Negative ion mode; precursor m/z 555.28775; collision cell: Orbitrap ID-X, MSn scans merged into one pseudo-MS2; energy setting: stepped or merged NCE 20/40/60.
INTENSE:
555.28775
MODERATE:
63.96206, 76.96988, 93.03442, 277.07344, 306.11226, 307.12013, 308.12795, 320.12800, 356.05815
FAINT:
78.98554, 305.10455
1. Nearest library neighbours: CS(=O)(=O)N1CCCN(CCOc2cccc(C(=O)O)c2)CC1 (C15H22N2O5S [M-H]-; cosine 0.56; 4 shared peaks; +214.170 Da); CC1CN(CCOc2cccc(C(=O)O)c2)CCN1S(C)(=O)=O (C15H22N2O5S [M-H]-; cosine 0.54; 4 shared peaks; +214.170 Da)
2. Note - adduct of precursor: [M-H]-
3. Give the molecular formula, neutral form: C31H44N2O5S
4. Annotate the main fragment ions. 308.12795 C19H18NO3-, 307.12013 C19H17NO3-, 306.11226 C19H16NO3-, 93.03442 C6H5O-, 76.96988 CHO2S-
5. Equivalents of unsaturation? 11
6. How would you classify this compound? Carbonyl compounds
7. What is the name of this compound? Dronedarone
8. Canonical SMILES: C(CCC)c1oc2ccc(NS(C)(=O)=O)cc2c1C(=O)c1ccc(OCCCN(CCCC)CCCC)cc1
